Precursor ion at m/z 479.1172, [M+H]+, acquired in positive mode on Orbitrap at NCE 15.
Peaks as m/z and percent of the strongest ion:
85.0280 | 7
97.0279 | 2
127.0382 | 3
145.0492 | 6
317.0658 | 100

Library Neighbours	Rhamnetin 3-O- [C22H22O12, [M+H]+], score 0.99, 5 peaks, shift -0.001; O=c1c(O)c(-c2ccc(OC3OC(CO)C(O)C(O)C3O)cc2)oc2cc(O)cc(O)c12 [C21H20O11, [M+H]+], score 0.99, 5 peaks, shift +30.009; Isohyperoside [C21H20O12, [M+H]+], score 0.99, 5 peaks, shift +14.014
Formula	C22H22O12
Fragments	317.0658 C16H13O7+; 145.0492 C6H9O4+; 85.0280 C4H5O2+
Class	Flavonoid glycosides
Np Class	Shikimates and Phenylpropanoids / Flavonoids / Flavonols
Smiles	COc1cc(-c2oc3cc(O)cc(O)c3c(=O)c2OC2OC(CO)C(O)C(O)C2O)ccc1O
Name	isorhamnetin-3-O-glucoside
Reported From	Ginkgo biloba, Brassica rapa, among others
